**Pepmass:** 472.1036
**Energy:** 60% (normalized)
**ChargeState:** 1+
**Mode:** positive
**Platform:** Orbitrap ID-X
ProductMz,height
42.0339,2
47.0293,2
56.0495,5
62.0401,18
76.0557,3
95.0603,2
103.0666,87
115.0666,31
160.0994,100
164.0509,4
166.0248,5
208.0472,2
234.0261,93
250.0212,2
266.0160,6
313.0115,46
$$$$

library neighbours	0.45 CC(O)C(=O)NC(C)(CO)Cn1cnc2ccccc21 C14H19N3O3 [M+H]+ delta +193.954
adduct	[M+H]+
candidate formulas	C14H28F2NO8PS2 (+0.3 ppm), C17H19F2N7O3S2 (+0.9 ppm), C17H17ClF3N9S (-1.1 ppm), C11H25Cl2F2N9OS2 (-1.1 ppm), C18H19ClF5N3O4 (-4.5 ppm); 180 CHNOPSFCl formulas within 5 ppm
formula	C17H19F2N7O3S2
smiles	Cc1nc(NC(=O)NCCc2nnn(CCF)n2)sc1-c1ccc(S(C)(=O)=O)c(F)c1
name	NVP-QAV-572
